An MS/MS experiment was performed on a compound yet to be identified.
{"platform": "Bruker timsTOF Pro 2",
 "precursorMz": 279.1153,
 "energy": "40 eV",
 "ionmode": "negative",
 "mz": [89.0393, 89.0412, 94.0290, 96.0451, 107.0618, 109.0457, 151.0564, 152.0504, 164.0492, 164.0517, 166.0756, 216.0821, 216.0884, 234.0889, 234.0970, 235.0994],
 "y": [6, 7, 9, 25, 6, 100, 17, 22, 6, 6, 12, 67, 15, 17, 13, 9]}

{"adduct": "[M-H]-", "formula": "C14H17FN2O3", "smiles": "Cc1cc(F)cc(C(=O)N2CCCC(O)(C(N)=O)C2)c1"}
